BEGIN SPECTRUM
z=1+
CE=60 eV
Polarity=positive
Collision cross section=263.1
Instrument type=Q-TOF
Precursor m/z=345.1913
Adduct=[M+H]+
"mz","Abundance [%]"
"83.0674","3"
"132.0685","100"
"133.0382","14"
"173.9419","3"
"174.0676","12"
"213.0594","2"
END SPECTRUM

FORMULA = C18H24N4O3
SMILES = n1ccn2ccc(CNC(=O)N3CCOCC4(CCOCC4)C3)cc12
